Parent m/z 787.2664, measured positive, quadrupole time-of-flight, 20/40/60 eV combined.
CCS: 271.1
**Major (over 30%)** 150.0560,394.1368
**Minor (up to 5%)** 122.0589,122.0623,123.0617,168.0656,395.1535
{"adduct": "[2M+H]+", "neutral_mass": "393.1300", "precursor_ion": "C38H37F6N6O6+", "formula": "C19H18F3N3O3", "groups": "amide, lactam, methoxy, benzene ring, pyridine, piperazine, trifluoromethyl", "name": "4-(3-methoxy-5-methylpyridine-2-carbonyl)-3-[4-(trifluoromethyl)phenyl]piperazin-2-one", "smiles": "COc1cc(C)cnc1C(=O)N1CCNC(=O)C1c1ccc(C(F)(F)F)cc1"}
